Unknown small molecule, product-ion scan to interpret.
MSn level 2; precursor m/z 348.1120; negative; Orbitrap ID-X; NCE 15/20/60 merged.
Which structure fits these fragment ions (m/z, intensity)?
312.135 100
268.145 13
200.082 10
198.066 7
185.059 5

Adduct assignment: [M+Cl]-. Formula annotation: C17H19N3O3. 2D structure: COc1ccc(-c2cc(N3CCCC(C(=O)O)C3)ncn2)cc1.
